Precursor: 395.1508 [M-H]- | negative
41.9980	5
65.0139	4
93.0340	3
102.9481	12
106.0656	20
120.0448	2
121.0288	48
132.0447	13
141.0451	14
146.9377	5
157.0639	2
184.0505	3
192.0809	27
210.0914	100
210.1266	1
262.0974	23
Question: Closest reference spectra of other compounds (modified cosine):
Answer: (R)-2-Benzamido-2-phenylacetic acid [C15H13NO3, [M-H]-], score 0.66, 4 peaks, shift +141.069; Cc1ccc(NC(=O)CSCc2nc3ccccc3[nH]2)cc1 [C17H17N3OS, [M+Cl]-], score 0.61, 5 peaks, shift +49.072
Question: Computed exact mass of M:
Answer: 396.1586
Question: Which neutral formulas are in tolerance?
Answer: C10H23F3N6O7 (+0.1 ppm), C24H20N4O2 (-1.4 ppm), C12H27ClF2N4O6 (-1.6 ppm), C13H25FN6O5S (-2.6 ppm); 61 CHNOPSFCl formulas within 5 ppm
Question: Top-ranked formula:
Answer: C24H20N4O2
Question: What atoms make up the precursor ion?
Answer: C24H19N4O2-
Question: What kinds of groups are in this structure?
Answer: amide; benzene ring; pyrazole
Question: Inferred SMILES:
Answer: n1(-c2ccccc2)ncc(C(=O)Nc2ccccc2C)c1NC(=O)c1ccccc1
Question: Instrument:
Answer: Orbitrap ID-X
Question: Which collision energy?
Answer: 60% (normalized)
